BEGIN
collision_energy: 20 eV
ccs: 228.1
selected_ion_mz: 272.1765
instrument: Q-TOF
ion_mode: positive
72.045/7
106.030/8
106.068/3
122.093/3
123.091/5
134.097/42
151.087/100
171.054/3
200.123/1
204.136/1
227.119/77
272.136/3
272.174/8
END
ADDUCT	[M+H]+
FRAGMENTS	227.119 C14H15N2O+, 151.087 C8H11N2O+, 134.097 C9H12N+
NEUTRAL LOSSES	C2H7N (dimethylamine or ethylamine) to 227.119
FORMULA	C16H21N3O
RDBE	8
GROUPS	amide, aniline nitrogen, benzene ring
SMILES	[nH]1c(CN(CC)c2ccccc2)ccc1C(=O)N(C)C
